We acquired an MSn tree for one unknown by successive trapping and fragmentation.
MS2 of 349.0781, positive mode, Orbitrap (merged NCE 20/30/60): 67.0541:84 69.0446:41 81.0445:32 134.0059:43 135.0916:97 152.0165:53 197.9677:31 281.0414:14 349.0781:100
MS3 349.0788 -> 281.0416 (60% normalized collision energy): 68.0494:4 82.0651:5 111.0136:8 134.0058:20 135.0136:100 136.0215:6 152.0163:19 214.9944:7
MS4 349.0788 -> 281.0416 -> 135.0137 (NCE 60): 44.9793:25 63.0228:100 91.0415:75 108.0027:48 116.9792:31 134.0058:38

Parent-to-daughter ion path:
C15H17N4O2S2+ -(C3H4N2)-> C12H13N2O2S2+ -(C5H8NO2S)-> C7H5NS+
{"adduct": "[M+H]+", "formula": "C15H16N4O2S2", "smiles": "O=S(=O)(NC1CC(Cn2cccn2)C1)c1cnc2ccsc2c1"}
